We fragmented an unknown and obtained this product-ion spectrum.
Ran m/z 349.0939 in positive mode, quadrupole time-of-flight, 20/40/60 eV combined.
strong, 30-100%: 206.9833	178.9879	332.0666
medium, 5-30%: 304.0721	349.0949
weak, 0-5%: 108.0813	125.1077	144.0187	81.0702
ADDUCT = [M+H]+
NEUTRAL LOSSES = H3N (ammonia) to 332.0666; CH3NO (formamide (or NH3 + CO)) to 304.0721
FORMULA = C15H16ClF3N2O2
RDBE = 7
GROUPS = amide; benzene ring; piperidine; trifluoromethyl; aryl chloride
NAME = 1-[3-chloro-5-(trifluoromethyl)benzoyl]-6-methylpiperidine-3-carboxamide
SMILES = CC1CCC(C(N)=O)CN1C(=O)c1cc(Cl)cc(C(F)(F)F)c1
